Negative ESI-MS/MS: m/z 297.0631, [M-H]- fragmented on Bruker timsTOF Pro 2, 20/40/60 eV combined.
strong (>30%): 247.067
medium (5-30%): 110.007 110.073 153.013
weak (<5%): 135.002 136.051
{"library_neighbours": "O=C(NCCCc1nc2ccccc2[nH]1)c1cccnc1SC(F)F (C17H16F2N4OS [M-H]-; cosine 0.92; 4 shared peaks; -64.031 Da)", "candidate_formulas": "C12H12F2N4OS (+1.3 ppm), C7H16ClN6O3P (-2.1 ppm), C9H19ClN4OS2 (+5.0 ppm), C8H19N4O2PS2 (+5.6 ppm); 48 CHNOPSFCl formulas within 10 ppm", "formula": "C12H12F2N4OS", "fragments": "247.067 C11H11N4OS-; 153.013 C6H5N2OS-; 110.073 C5H8N3-; 110.007 C5H4NS-", "groups": "amide; thioether; pyridine; imidazole", "smiles": "O=C(NCCc1ncc[nH]1)c1cccnc1SC(F)F"}
